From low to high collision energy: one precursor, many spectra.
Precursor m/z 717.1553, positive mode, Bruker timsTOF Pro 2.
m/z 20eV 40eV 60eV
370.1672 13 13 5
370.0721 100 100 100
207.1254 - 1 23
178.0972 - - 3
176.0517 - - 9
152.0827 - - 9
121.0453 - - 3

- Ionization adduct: [2M+Na]+
- Which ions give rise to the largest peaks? 370.0721 C17H17NNaO5S+
- What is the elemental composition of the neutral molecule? C17H17NO5S
- Report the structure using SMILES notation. O=C(c1cc2ccccc2oc1=O)N(C1CC1)C1CCS(=O)(=O)C1
